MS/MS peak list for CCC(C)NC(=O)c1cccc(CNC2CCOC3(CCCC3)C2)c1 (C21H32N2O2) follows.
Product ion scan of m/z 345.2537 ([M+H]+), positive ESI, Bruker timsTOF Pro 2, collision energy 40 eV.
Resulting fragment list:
67.054/3 C5H7+; 85.065/3 C5H9O+; 91.055/9 C7H7+; 93.070/2 C7H9+; 109.102/4 C8H13+; 119.050/100 C8H7O+; 134.061/3 C8H8NO+; 190.123/19 C12H16NO+; 233.166/13 C14H21N2O+; 245.166/2 C15H21N2O+
CCS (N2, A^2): 198.9
